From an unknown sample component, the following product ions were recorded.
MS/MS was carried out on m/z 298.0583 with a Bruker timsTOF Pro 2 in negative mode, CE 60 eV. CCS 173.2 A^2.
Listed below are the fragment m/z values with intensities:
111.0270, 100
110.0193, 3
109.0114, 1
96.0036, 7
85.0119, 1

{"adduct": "[M-H]-", "formula": "C13H17NO3S2", "smiles": "CCc1ccc(C(=O)NC2(C(=O)O)CCSCC2)s1", "name": "4-(5-ethylthiophene-2-amido)thiane-4-carboxylic acid"}
